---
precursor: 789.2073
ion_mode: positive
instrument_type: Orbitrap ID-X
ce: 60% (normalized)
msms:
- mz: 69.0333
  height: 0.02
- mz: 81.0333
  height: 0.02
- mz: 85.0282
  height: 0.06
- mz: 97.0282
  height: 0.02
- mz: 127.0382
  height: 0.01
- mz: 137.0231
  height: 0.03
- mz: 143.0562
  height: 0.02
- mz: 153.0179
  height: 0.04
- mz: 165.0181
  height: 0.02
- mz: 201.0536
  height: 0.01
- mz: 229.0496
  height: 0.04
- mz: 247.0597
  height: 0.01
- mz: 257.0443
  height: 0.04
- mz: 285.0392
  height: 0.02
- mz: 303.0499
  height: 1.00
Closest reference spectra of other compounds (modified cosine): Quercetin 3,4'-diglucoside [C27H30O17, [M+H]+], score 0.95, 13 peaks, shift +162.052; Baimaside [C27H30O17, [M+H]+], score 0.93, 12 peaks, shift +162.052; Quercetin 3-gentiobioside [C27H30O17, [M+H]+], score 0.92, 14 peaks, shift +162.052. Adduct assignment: [M+H]+. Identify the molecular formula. C33H40O22. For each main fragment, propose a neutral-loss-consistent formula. 303.0499 C15H11O7+; 257.0443 C14H9O5+; 85.0282 C4H5O2+. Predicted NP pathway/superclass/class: Shikimates and Phenylpropanoids / Flavonoids. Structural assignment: O=c1c(OC2OC(CO)C(O)C(O)C2O)c(-c2ccc(O)c(O)c2)oc2cc(OC3OC(COC4OC(CO)C(O)C(O)C4O)C(O)C(O)C3O)cc(O)c12. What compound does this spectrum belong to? Quercetin 3-O-beta-D-glucose-7-O-beta-D-gentiobioside. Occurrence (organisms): Gleditsia triacanthos.
